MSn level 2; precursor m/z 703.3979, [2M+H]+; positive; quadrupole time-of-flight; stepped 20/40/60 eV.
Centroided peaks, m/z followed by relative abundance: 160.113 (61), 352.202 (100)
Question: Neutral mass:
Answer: 351.1947
Question: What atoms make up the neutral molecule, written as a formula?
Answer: C21H25N3O2
Question: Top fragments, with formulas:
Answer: 352.202 C21H26N3O2+; 160.113 C11H14N+
Question: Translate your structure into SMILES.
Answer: CNC(=O)C(NC(=O)CN1CCC(c2ccccc2)C1)c1ccccc1
Question: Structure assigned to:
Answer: N-methyl-2-phenyl-2-[2-(3-phenylpyrrolidin-1-yl)acetamido]acetamide
